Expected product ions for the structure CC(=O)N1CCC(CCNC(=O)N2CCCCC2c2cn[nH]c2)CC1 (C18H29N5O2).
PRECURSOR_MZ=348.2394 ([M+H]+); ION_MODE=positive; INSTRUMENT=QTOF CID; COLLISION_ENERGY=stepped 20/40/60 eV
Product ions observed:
348.240:0.53
197.129:0.33
178.098:0.10
171.150:0.52
155.119:0.30
152.119:0.49
135.093:0.27
112.113:1.00
107.061:0.10
81.045:0.19
